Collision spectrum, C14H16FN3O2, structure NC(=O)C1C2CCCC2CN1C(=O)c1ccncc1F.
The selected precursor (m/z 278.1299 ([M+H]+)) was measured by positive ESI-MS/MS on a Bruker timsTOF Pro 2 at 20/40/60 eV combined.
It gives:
- > 30 %: 278.131
- 5–30 %: 110.097; 98.041; 233.109; 97.033; 124.020; 213.103; 81.071
- ≤ 5 %: 96.025; 153.103; 258.124; 205.114; 93.071
